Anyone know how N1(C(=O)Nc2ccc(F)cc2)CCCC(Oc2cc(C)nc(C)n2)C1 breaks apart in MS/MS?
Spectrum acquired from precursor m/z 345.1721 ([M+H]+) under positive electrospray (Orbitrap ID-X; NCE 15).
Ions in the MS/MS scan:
Strong, 30-100% at m/z 221.1087.
Medium, 5-30% at m/z 84.0807	125.0709.
Weak, 0-5% at m/z 345.1723.
